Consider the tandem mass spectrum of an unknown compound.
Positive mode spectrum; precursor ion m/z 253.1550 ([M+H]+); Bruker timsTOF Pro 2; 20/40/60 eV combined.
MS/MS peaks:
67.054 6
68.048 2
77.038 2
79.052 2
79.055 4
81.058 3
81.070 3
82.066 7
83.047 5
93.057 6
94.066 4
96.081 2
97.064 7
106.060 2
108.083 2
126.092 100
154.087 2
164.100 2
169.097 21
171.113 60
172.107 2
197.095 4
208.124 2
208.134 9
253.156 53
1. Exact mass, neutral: 252.1474
2. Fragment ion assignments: 208.134 C12H18NO2+; 171.113 C8H15N2O2+; 169.097 C8H13N2O2+; 126.092 C7H12NO+; 82.066 C5H8N+
3. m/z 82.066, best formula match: C5H8N+
4. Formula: C13H20N2O3
5. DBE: 5
6. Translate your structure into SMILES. NC(=O)C12CCOCC1CN(C(=O)CC1CC1)C2
